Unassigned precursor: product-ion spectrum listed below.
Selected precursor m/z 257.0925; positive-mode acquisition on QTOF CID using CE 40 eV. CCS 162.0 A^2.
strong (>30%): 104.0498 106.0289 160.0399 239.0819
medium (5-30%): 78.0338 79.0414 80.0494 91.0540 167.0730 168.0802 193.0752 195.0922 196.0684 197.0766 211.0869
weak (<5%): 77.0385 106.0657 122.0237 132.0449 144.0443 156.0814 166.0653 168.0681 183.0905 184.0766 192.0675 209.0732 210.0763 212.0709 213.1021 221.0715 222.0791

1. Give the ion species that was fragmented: [M+H]+
2. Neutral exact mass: 256.0848
3. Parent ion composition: C14H13N2O3+
4. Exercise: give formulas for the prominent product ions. 239.0819 C14H11N2O2+; 211.0869 C13H11N2O+; 160.0399 C9H6NO2+; 106.0289 C6H4NO+; 104.0498 C7H6N+; 80.0494 C5H6N+; 79.0414 C5H5N+; 78.0338 C5H4N+
5. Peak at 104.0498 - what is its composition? C7H6N+
6. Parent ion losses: H2O (water) to 239.0819, CH2O2 (formic acid (or H2O + CO)) to 211.0869
7. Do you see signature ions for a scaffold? 77.0385 = phenyl
8. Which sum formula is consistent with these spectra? C14H12N2O3
9. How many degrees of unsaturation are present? 10
10. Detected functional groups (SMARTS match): carboxylic acid, amide, benzene ring, pyridine
11. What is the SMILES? c1cncc(C(=O)Nc2ccc(C)cc2C(=O)O)c1
12. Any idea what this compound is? 5-methyl-2-(pyridine-3-amido)benzoic acid
